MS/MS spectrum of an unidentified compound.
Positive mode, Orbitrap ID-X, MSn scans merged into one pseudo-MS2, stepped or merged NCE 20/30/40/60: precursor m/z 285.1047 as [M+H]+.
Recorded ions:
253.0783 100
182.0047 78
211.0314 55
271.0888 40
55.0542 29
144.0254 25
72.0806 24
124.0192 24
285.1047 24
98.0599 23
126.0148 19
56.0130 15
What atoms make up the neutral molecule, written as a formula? C13H14F2N2O3. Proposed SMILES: COC(=O)c1c(F)ccc(NC(=O)N2CCCC2)c1F.
